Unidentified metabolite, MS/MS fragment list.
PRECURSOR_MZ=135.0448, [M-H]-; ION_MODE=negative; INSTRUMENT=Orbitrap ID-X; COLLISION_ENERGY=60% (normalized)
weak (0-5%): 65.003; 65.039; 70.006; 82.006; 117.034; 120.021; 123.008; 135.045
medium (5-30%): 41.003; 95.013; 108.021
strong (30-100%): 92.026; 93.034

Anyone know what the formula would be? C8H8O2
Compound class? Organooxygen compounds / Carbonyl compounds
Functional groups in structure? ketone; phenol; benzene ring
Structure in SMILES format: Oc1ccc(C(C)=O)cc1
So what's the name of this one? 4'-Hydroxyacetophenone
Which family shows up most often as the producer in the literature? Asteraceae
